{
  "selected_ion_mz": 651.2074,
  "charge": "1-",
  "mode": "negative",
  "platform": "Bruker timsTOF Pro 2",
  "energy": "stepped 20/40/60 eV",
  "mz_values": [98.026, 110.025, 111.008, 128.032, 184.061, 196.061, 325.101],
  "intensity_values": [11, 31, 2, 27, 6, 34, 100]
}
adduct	[2M-H]-
formula	C15H16F2N2O4
fragments	325.101 C15H15F2N2O4-; 196.061 C9H10NO4-; 184.061 C8H10NO4-; 128.032 C6H4F2N-
smiles	O=C(O)CCCNC(=O)C1CC(=O)N(c2cc(F)cc(F)c2)C1
